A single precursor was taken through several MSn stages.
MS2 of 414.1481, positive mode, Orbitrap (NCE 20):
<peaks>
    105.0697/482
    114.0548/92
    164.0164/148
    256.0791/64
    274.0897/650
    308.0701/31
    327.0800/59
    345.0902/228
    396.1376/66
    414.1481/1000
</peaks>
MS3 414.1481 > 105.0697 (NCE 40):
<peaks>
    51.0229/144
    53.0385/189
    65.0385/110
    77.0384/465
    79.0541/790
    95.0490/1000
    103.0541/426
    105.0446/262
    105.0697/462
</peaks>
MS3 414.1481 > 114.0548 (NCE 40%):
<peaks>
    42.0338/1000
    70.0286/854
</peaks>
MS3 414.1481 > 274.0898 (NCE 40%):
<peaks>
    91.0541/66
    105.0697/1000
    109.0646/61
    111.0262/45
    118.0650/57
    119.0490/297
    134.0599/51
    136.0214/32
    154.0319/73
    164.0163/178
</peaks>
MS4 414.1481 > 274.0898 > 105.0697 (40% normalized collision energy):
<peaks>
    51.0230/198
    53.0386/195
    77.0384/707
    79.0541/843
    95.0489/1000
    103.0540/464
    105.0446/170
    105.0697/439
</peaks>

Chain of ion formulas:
C21H24N3O4S+ -(C13H15N3O4S)-> C8H9+
C21H24N3O4S+ -(C16H16N2O2S)-> C5H8NO2+
C21H24N3O4S+ -(C6H8N2O2)-> C15H16NO2S+ -(C7H7NO2S)-> C8H9+
adduct: [M+H]+
formula: C21H23N3O4S
smiles: Cc1cccc(CN2N=C(C(=O)N3CCOCC3)S(=O)(=O)c3ccc(C)cc32)c1
